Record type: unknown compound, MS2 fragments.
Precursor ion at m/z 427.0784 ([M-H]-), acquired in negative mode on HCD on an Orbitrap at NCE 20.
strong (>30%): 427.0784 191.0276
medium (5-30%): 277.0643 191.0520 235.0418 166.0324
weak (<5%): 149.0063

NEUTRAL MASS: 428.0864
FRAGMENTS: 277.0643 C13H13N2O3S-, 166.0324 C8H8NOS-
FORMULA: C21H20N2O4S2
SMILES: COc1ccc(-c2nc(NC(=O)CSc3ccccc3)sc2CCC(=O)O)cc1
